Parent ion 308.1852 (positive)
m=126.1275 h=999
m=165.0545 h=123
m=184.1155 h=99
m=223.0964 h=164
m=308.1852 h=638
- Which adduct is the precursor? [M+H]+
- Which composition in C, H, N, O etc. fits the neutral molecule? C17H25NO4
- What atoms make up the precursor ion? C17H26NO4+
- How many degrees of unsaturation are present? 6
- Connectivity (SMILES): COc1ccc(C(=O)OC(C)CN2CCCCC2)cc1OC
- MS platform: Orbitrap ID-X
- Energy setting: NCE 20%
